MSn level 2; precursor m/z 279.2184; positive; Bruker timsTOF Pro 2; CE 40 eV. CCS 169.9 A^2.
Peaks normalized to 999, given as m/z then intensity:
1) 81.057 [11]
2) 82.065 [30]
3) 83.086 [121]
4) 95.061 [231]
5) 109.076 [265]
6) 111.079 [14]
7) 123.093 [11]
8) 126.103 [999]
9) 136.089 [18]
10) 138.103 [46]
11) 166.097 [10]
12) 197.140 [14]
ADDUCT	[M+H]+
FORMULA	C15H26N4O
SMILES	Cc1nn(C)c(C)c1NC(=O)CN(C)C1CCCCC1
NAME	2-[cyclohexyl(methyl)amino]-N-(1,3,5-trimethyl-1H-pyrazol-4-yl)acetamide
